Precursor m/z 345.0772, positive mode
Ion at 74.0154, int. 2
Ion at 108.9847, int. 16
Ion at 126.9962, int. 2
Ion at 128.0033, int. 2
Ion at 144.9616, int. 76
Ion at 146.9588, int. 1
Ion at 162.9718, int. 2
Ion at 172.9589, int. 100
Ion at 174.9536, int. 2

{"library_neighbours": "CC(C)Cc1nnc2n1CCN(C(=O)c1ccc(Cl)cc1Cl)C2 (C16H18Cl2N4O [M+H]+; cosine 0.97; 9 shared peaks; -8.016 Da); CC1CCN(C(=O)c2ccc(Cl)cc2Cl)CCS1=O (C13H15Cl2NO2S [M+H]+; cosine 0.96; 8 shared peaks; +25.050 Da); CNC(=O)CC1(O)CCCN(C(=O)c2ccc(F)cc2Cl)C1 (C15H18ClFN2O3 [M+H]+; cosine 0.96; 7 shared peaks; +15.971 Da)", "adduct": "[M+H]+", "formula": "C15H18Cl2N2O3", "precursor_ion": "C15H19Cl2N2O3+", "fragments": "144.9616 C6H3Cl2+; 108.9847 C6H2Cl+", "smiles": "O=C(O)CCCN1CCN(C(=O)c2ccc(Cl)cc2Cl)CC1", "name": "4-[4-(2,4-dichlorobenzoyl)piperazin-1-yl]butanoic acid", "instrument": "Bruker timsTOF Pro 2", "collision_energy": "60 eV", "ccs": "180.4"}
